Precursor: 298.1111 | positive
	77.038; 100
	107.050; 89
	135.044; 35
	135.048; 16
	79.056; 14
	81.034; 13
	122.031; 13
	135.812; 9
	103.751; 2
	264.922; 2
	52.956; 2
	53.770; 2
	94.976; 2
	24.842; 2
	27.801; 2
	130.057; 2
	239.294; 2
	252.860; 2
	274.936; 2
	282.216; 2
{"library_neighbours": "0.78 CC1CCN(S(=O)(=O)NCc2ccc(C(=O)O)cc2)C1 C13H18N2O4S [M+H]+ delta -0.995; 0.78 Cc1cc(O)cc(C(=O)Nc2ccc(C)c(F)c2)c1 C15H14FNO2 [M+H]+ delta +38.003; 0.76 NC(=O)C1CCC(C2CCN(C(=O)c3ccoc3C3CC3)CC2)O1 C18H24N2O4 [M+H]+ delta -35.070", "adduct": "[M+H]+", "formula": "C14H19NO4S", "groups": "amide, sulfone, phenol, benzene ring", "smiles": "O=C(c1cc(C)ccc1O)N1CCC(C)S(=O)(=O)CC1", "name": "4-(2-hydroxy-5-methylbenzoyl)-7-methyl-1lambda6,4-thiazepane-1,1-dione", "instrument": "Bruker timsTOF Pro 2", "collision_energy": "60 eV", "ccs": "236.4"}
